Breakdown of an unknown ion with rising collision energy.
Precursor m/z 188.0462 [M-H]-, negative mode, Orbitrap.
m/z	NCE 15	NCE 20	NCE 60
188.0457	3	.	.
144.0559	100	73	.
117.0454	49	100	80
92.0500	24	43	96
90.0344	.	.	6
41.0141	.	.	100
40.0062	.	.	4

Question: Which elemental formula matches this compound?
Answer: C9H7N3O2
Question: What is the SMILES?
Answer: O=C(O)c1cnn(-c2ccccc2)n1
